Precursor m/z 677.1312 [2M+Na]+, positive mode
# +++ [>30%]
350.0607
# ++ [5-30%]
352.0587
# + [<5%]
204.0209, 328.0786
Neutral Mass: 327.0711
Formula: C13H17N3O3S2
Precursor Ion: C26H34N6NaO6S4+
Smiles: CC1(CS(=O)(=O)NCc2noc(-c3cccs3)n2)CCC1
Instrument: Bruker timsTOF Pro 2
Collision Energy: 20/40/60 eV combined
Ccs: 247.4
